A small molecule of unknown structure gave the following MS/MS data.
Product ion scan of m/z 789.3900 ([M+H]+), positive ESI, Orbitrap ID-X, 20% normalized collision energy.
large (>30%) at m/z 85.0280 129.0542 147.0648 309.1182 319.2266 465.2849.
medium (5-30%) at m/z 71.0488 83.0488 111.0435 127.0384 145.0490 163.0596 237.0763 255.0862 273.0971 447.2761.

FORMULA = C38H60O17
RDBE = 9
GROUPS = ester; alcohol; glycoside
SMILES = C=C1CC23CCC4C(C)(C(=O)OC5OC(CO)C(O)C(O)C5O)CCCC4(C)C2CCC1(OC1OC(CO)C(O)C(O)C1OC1OC(C)C(O)C(O)C1O)C3
NAME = Dulcoside A
MAIN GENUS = Stevia
